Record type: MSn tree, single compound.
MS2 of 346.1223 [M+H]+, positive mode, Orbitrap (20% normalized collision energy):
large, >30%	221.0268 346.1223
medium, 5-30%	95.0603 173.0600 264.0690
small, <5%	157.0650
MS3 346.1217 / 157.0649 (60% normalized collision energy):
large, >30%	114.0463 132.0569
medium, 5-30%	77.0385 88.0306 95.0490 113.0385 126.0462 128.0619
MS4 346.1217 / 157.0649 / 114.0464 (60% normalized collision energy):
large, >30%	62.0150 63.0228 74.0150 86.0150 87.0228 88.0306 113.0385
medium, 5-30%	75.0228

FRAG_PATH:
C17H20N3O3S+, minus C6H11N3O2S gives C11H9O+, minus C2H3O gives C9H6+
- Provide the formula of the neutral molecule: C17H19N3O3S
- Structure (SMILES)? COc1ccc(S(=O)(=O)N(C)Cc2cnn(C)c2)c2ccccc12
